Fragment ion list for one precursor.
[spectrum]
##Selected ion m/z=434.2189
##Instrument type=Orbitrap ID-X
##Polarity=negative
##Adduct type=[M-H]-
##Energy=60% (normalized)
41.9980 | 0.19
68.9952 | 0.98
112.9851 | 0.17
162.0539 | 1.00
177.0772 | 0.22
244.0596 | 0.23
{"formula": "C24H29N5O3", "smiles": "Cn1c(=O)n(C)c2nc(NC(=O)CCC(=O)N3CCC(C)(c4ccccc4)CC3)ccc21"}
